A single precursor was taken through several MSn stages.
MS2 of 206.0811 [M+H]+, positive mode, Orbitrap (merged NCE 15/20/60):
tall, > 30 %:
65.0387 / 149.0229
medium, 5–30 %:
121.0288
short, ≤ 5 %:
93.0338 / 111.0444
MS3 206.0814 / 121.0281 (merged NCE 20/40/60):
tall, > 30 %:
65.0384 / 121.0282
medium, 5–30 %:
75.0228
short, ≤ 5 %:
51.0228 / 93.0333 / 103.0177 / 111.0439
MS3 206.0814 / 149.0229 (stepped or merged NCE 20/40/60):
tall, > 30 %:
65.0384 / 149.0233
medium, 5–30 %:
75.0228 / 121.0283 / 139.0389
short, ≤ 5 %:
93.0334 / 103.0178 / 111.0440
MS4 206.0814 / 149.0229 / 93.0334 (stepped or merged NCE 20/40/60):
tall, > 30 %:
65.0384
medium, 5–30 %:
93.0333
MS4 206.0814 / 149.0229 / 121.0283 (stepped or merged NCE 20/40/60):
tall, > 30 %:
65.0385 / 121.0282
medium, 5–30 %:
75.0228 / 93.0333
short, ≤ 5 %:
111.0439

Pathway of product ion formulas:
C11H12NO3+, minus C4H7NO gives C7H5O2+
C11H12NO3+, minus C3H7N gives C8H5O3+, minus C2O2 gives C6H5O+
C11H12NO3+, minus C3H7N gives C8H5O3+, minus CO gives C7H5O2+
Question: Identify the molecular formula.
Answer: C11H11NO3
Question: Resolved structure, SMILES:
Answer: OC(=O)c1cccc(C(=O)NC2CC2)c1
